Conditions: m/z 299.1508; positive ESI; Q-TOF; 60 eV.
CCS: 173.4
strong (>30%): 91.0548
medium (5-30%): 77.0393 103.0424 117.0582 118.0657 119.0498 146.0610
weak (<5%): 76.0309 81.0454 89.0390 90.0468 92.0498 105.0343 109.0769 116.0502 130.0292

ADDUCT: [M+H]+
NEUTRAL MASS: 298.1430
PRECURSOR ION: C16H19N4O2+
FRAGMENTS: 146.0610 C9H8NO+, 119.0498 C8H7O+, 118.0657 C8H8N+, 117.0582 C8H7N+, 105.0343 C7H5O+, 103.0424 C7H5N+, 91.0548 C7H7+, 77.0393 C6H5+
DIAGNOSTIC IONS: 91.0548 = benzyl/tropylium; 77.0393 = phenyl
FORMULA: C16H18N4O2
RDBE: 10
GROUPS: methoxy; secondary amine; nitrile; benzene ring; pyrazole
SMILES: COc1ccc(CNC2CCOC2c2ccn[nH]2)cc1C#N
NAME: 2-methoxy-5-({[(2S,3S)-2-(1H-pyrazol-5-yl)oxolan-3-yl]amino}methyl)benzonitrile
